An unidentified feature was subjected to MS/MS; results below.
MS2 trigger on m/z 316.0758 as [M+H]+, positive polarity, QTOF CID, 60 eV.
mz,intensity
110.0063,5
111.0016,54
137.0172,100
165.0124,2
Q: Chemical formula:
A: C15H13N3O3S
Q: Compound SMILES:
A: c1csc2nc(CC(=O)Nc3ccc4c(c3)OCCO4)cn12
